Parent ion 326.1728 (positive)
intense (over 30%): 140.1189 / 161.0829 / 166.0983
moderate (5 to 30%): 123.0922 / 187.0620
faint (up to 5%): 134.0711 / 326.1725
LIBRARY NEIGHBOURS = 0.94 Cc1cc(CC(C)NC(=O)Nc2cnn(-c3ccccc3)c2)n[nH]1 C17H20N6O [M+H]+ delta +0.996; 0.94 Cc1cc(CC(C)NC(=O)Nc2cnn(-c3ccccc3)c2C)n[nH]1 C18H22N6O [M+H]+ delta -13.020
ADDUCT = [M+H]+
NEUTRAL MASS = 325.1651
CANDIDATE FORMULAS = C13H28NO6P (+0.3 ppm), C16H19N7O (+1.3 ppm), C13H25F2N3O2S (+6.1 ppm); 33 CHNOPSFCl formulas within 10 ppm
FORMULA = C16H19N7O
FRAGMENTS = 187.0620 C9H7N4O+; 166.0983 C8H12N3O+; 161.0829 C8H9N4+; 140.1189 C7H14N3+; 123.0922 C7H11N2+
SMILES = Cc1cc(CC(C)NC(=O)Nc2cnn(-c3ccccn3)c2)n[nH]1
NAME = 3-[1-(5-methyl-1H-pyrazol-3-yl)propan-2-yl]-1-[1-(pyridin-2-yl)-1H-pyrazol-4-yl]urea
INSTRUMENT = Bruker timsTOF Pro 2
COLLISION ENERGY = 20 eV
CCS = 182.6
